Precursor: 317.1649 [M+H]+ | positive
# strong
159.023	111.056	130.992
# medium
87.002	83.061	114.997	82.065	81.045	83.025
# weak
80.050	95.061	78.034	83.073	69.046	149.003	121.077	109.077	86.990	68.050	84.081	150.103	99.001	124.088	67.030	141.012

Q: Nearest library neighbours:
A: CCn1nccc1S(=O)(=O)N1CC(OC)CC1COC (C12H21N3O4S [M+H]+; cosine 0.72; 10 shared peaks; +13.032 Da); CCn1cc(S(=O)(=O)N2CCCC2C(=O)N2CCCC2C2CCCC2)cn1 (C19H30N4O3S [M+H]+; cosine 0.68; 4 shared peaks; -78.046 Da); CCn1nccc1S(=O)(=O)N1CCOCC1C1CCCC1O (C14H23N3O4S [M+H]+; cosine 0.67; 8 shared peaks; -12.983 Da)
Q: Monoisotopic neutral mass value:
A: 316.1569
Q: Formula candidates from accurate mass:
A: C8H19F3N8O2 (-2.2 ppm), C13H24N4O3S (+2.3 ppm), C10H22F2N4O5 (+5.7 ppm), C10H20N8O4 (-9.9 ppm); 35 CHNOPSFCl formulas within 10 ppm
Q: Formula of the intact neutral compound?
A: C13H24N4O3S
Q: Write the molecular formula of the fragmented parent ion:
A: C13H25N4O3S+
Q: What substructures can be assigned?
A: primary amine; sulfonamide; piperidine; pyrazole
Q: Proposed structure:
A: CCn1nccc1S(=O)(=O)N1CCC(OCCCN)CC1
Q: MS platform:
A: Bruker timsTOF Pro 2
Q: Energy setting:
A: 60 eV
Q: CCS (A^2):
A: 170.6
